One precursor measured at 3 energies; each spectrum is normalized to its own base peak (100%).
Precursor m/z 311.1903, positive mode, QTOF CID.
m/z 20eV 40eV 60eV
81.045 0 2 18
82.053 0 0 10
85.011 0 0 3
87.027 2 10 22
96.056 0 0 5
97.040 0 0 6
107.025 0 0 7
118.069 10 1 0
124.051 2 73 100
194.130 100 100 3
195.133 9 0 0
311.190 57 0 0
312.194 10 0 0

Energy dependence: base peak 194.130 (C10H16N3O+) at low CE -> 124.051 (C5H6N3O+) at high CE.
Ion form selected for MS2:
[M+H]+
Which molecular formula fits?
C15H26N4OS
Which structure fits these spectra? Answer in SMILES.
Cc1c(NC(=O)N(C)C2CCSC2)cnn1CCC(C)C
